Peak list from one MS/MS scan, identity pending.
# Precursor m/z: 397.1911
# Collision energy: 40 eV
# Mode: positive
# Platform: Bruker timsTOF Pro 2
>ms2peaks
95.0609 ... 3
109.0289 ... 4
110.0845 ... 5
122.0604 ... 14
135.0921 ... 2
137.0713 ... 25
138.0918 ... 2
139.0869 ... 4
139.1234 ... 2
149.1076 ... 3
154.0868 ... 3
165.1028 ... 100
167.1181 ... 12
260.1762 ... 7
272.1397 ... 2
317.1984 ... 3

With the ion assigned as [M+H]+, the free molecule has mass 397.1911 - 1.0073 = 396.1838.
Of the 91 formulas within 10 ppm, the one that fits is C18H28N4O4S (+1.8 ppm, RDBE 7).
Formulas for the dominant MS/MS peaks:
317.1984 C17H25N4O2+, loss of CH4O2S
260.1762 C15H22N3O+, loss of C3H7NO3S
167.1181 C9H15N2O+, loss of C9H14N2O3S
165.1028 C9H13N2O+, loss of C9H16N2O3S
139.0869 C7H11N2O+, loss of C11H18N2O3S
137.0713 C7H9N2O+, loss of C11H20N2O3S
122.0604 C7H8NO+, loss of C11H21N3O3S
110.0845 C6H10N2+, loss of C12H19N2O4S
95.0609 C5H7N2+, loss of C13H22N2O4S
This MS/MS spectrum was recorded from CCn1nc(C(C)C)cc1C(=O)N1CC2(C1)C(C(=O)N(C)C)CCS2(=O)=O, which has the formula C18H28N4O4S.
